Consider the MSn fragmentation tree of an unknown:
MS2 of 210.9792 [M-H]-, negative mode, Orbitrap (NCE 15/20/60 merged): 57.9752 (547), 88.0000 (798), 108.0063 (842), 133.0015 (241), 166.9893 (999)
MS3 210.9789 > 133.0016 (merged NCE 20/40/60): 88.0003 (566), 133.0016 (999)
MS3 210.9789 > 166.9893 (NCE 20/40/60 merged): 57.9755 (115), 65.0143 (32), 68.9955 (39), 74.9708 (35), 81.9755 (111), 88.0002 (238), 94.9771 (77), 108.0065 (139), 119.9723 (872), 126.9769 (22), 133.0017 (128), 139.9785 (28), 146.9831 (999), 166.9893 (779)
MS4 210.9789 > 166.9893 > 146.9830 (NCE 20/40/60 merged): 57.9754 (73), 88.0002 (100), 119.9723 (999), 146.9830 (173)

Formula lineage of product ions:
C5H2F3N2O2S- -(CO2)-> C4H2F3N2S- -(FH)-> C4HF2N2S-
Molecular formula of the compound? C5H3F3N2O2S. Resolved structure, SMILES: Nc1nc(C(=O)O)c(C(F)(F)F)s1.
